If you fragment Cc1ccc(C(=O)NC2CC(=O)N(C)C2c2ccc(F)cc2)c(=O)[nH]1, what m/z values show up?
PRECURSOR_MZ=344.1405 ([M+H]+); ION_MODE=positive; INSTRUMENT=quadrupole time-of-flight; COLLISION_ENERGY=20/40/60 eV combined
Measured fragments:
80.050 [12], 108.044 [13] C6H6NO+, 115.055 [10], 133.045 [9] C9H6F+, 135.060 [24] C9H8F+, 136.040 [100] C7H6NO2+, 149.064 [3] C9H8FN+, 152.087 [4] C9H11FN+, 153.066 [12] C7H9N2O2+, 164.088 [7] C10H11FN+, 178.065 [3], 192.083 [53] C11H11FNO+, 209.108 [6] C11H14FN2O+, 285.101 [2] C16H14FN2O2+, 313.098 [15] C17H14FN2O3+, 344.142 [6] C18H19FN3O3+
